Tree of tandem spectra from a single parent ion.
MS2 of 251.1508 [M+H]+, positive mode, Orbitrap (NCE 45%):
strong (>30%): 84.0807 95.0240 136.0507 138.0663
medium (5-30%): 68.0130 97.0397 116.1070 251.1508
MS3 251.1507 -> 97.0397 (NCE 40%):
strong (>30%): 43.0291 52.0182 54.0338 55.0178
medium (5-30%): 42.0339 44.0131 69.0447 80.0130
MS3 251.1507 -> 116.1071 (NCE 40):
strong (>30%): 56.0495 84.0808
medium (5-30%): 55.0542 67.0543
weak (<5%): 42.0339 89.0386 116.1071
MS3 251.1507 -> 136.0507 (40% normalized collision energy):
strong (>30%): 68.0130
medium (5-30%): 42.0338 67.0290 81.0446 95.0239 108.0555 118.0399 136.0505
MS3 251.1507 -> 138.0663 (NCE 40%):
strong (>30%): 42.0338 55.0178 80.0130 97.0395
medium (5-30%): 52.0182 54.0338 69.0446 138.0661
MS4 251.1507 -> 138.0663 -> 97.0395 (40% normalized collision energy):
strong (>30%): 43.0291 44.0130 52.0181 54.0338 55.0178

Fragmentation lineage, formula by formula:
C12H19N4O2+ -(C6H5N3O)-> C6H14NO+
C12H19N4O2+ -(C6H13NO)-> C6H6N3O+
C12H19N4O2+ -(C6H11NO)-> C6H8N3O+ -(C2H3N)-> C4H5N2O+
MolecularFormula:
C12H18N4O2
Write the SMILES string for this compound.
COC1CCCN(C(=O)c2cnc(C)nc2N)C1
What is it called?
5-(3-methoxypiperidine-1-carbonyl)-2-methylpyrimidin-4-amine
